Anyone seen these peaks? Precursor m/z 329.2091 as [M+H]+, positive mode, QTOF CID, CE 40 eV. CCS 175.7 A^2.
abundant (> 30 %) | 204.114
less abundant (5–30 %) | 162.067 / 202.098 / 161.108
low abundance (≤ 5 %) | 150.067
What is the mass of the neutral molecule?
328.2012
Formula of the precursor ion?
C17H25N6O+
Major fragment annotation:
204.114 C11H14N3O+, 202.098 C11H12N3O+, 162.067 C8H8N3O+, 161.108 C10H13N2+
Note: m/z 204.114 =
C11H14N3O+
Which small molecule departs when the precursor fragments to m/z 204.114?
C6H11N3
Suggest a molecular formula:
C17H24N6O
Anyone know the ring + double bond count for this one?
9
Groups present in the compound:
aniline nitrogen; urea; pyridine; pyrrolidine; pyrazole
What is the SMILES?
CN(Cc1cnn(C)c1)C(=O)NCc1ccc(N2CCCC2)nc1
